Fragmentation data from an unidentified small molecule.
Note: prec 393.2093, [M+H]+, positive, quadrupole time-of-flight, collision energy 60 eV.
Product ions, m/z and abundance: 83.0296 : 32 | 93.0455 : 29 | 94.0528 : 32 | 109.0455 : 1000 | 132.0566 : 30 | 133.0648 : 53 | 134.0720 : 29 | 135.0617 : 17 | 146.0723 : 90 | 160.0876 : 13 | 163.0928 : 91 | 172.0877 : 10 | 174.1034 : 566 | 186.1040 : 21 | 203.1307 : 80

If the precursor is [M+H]+, then M = 393.2093 - 1.0073 = 392.2020 Da.
Accurate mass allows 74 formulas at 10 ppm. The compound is C23H25FN4O (+2.0 ppm, 13 rings plus double bonds).
Peak-by-peak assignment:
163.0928 C11H12F+, loss of C12H14N4O
133.0648 C9H9O+, loss of C14H17FN4
109.0455 C7H6F+, loss of C16H20N4O; fluorobenzyl
The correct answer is 1-[1-(4-fluorophenyl)cyclopentanecarbonyl]-3-{[1,2,4]triazolo[4,3-a]pyridin-3-yl}piperidine, C23H25FN4O, SMILES C1CCC(c2nnc3ccccn23)CN1C(=O)C1(c2ccc(F)cc2)CCCC1.
